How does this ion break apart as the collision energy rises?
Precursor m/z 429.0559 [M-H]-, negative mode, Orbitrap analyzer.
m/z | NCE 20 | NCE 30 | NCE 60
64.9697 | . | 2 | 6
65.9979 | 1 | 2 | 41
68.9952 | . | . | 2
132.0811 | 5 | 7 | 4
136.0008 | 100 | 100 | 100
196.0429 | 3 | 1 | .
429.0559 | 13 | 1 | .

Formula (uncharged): C18H17F3N2O3S2
SMILES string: Cc1sc(-c2cc(C(F)(F)F)on2)cc1S(=O)(=O)NCC(C)c1ccccc1
